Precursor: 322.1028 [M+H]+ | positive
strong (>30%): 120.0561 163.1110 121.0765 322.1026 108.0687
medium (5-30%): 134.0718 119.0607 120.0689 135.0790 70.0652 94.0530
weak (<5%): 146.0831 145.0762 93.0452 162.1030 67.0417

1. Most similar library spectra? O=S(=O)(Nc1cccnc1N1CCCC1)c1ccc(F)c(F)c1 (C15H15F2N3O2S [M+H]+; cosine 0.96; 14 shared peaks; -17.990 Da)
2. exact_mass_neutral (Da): 321.0947
3. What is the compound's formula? C15H16FN3O2S
4. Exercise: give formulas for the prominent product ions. 146.0831 C9H10N2+; 134.0718 C7H8N3+; 121.0765 C7H9N2+; 120.0561 C6H6N3+; 119.0607 C7H7N2+; 108.0687 C6H8N2+; 94.0530 C5H6N2+; 70.0652 C4H8N+
5. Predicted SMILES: Fc1cccc(S(=O)(=O)Nc2cccnc2N2CCCC2)c1
6. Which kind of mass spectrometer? Bruker timsTOF Pro 2
7. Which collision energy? 20/40/60 eV combined
8. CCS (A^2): 168.6
